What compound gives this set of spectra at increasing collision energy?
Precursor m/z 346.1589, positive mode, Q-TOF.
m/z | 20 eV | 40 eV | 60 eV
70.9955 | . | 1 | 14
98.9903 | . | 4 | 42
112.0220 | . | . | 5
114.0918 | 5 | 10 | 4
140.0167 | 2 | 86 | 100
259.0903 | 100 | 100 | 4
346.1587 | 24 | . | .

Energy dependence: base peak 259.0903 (C14H15N2OS+) at low CE -> 140.0167 (C6H6NOS+) at high CE.
Adduct	[M+H]+
Fragments	259.0903 C14H15N2OS+, 140.0167 C6H6NOS+, 114.0918 C6H12NO+
Formula	C18H23N3O2S
Smiles	c1(N(CCN2CCOCC2)C(=O)c2nc(C)sc2C)ccccc1
